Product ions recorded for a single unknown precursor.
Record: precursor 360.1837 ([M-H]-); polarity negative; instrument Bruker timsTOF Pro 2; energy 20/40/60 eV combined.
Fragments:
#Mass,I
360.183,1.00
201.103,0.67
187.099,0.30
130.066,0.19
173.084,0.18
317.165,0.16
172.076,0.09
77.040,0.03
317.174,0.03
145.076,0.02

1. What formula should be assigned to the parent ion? C21H22N5O-
2. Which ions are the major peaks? 187.099 C10H11N4-, 173.084 C9H9N4-, 172.076 C11H10NO-, 130.066 C9H8N-
3. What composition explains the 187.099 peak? C10H11N4-
4. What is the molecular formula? C21H23N5O
5. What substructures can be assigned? amide, benzene ring
6. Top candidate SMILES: Cc1ccc(Cc2nnn(CC(=O)NC(c3ccccc3)C3CC3)n2)cc1
